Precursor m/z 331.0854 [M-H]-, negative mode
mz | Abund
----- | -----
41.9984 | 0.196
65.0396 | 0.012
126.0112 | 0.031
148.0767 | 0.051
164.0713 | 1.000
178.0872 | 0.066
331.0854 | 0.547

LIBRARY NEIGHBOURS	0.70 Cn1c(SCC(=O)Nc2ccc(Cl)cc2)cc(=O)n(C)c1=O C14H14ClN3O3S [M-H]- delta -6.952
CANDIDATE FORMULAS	C17H17ClN2O3 (-0.3 ppm), C13H21ClF3O2P (+2.1 ppm), C13H18FN2O5P (-3.2 ppm); 36 CHNOPSFCl formulas within 5 ppm
FORMULA	C17H17ClN2O3
FRAGMENTS	178.0872 C10H12NO2-, 164.0713 C9H10NO2-, 148.0767 C9H10NO-, 126.0112 C6H5ClN-, 41.9984 CNO-
RDBE	10
GROUPS	amide; imide; benzene ring; aryl chloride
SMILES	O=C(CN1C(=O)C2C3CCC(C3)C2C1=O)Nc1cccc(Cl)c1
INSTRUMENT	Orbitrap ID-X, MSn scans merged into one pseudo-MS2
COLLISION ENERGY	merged NCE 20/40/60
